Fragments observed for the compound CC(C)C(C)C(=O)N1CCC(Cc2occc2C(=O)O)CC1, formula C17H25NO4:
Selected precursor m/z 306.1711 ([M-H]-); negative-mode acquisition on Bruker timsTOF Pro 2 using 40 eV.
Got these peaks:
80.027, 9 C5H4O-;
106.043, 7 C7H6O-;
107.050, 4 C7H7O-;
107.087, 4 C8H11-;
114.092, 42 C6H12NO-;
117.071, 6 C9H9-;
120.058, 9 C8H8O-;
133.065, 12 C9H9O-;
135.082, 70 C9H11O-;
140.108, 30 C8H14NO-;
147.081, 3 C10H11O-;
164.108, 11 C10H14NO-;
180.138, 3 C11H18NO-;
182.155, 4 C11H20NO-;
206.155, 4 C13H20NO-;
262.182, 100 C16H24NO2-
Collision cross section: 182.3
